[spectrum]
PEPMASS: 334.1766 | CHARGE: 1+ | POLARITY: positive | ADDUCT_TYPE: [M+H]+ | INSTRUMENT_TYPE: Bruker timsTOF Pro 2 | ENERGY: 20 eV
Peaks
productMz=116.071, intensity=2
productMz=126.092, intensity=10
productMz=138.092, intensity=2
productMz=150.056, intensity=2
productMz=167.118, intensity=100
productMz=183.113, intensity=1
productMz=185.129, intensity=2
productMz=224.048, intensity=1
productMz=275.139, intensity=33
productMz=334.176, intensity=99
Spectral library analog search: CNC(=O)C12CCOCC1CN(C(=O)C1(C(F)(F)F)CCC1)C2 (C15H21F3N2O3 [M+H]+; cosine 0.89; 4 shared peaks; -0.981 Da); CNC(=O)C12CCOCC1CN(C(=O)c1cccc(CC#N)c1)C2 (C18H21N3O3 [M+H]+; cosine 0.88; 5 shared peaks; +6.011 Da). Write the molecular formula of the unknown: C17H23N3O4. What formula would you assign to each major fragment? 275.139 C15H19N2O3+, 167.118 C9H15N2O+, 126.092 C7H12NO+. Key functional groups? amide, pyrrolidine. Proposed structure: CNC(=O)C12CCOCC1CN(C(=O)c1onc3c1CCCC3)C2.
